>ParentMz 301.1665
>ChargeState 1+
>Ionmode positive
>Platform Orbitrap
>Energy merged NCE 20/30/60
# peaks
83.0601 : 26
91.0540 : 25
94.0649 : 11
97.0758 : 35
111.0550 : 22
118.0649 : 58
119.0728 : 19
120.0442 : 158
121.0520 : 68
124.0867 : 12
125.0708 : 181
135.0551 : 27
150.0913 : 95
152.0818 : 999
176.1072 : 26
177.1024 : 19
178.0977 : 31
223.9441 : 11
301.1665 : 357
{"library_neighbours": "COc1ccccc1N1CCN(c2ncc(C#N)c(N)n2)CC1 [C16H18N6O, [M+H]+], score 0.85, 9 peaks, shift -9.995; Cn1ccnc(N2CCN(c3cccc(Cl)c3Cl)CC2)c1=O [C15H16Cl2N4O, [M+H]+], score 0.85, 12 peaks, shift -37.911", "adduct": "[M+H]+", "candidate_formulas": "C10H26Cl2N6 (-1.3 ppm), C16H20N4O2 (+2.0 ppm), C12H25FO7 (+2.6 ppm), C11H21ClN8 (+4.8 ppm); 13 CHNOPSFCl formulas within 5 ppm", "formula": "C16H20N4O2", "fragments": "178.0977 C9H12N3O+; 152.0818 C7H10N3O+; 150.0913 C9H12NO+; 121.0520 C7H7NO+; 120.0442 C7H6NO+; 118.0649 C8H8N+", "smiles": "c1(N2CCN(c3ccccc3OC)CC2)nccn(C)c1=O"}
